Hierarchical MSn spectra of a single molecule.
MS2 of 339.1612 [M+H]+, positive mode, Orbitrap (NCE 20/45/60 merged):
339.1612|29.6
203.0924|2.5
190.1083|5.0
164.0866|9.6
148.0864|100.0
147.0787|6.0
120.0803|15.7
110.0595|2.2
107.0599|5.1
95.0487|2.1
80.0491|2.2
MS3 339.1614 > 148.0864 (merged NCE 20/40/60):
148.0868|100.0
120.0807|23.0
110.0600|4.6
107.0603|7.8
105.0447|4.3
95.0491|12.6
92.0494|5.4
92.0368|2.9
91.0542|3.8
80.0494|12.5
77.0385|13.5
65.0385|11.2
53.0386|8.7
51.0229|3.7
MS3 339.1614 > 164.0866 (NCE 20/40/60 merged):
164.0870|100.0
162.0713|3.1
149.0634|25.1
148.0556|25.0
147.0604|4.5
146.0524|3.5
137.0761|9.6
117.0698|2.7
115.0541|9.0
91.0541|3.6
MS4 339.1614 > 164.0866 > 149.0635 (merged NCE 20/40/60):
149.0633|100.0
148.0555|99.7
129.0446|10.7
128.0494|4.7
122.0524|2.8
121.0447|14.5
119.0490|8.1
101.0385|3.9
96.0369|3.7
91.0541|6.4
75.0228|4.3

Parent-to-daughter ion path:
C19H20FN4O+ -(C11H10FNO)-> C8H10N3+
C19H20FN4O+ -(C9H9N3O)-> C10H11FN+ -(CH3)-> C9H8FN+
Which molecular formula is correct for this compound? C19H19FN4O
In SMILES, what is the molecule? Cc1cc(C(=O)N2CCc3cc(F)cc(C)c3C2)c2c(C)[nH]nc2n1
